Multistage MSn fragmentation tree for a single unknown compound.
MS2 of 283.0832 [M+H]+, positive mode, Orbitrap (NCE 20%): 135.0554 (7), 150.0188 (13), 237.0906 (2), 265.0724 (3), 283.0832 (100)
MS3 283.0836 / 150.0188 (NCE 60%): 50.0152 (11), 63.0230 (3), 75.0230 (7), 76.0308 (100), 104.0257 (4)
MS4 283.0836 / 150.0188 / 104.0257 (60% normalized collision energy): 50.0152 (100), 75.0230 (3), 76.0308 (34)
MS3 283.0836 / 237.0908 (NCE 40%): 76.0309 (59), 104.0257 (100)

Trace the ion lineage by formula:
C14H11N4O3+, minus C7H7N3 gives C7H4NO3+, minus NO2 gives C7H4O+
C14H11N4O3+, minus NO2 gives C14H11N3O+
formula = C14H10N4O3
smiles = O=C(Nc1nc2ccccc2[nH]1)c1cccc([N+](=O)[O-])c1
